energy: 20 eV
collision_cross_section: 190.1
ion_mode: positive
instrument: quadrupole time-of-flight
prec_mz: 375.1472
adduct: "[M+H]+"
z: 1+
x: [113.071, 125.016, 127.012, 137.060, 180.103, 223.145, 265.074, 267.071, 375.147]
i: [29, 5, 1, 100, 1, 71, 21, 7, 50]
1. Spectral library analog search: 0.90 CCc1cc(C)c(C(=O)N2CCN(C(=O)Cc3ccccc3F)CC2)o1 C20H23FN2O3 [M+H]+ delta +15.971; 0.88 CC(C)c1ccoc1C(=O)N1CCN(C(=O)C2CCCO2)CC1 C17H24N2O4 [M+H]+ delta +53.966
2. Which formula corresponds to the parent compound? C20H23ClN2O3
3. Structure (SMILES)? CCc1oc(C(=O)N2CCN(C(=O)Cc3ccccc3Cl)CC2)cc1C
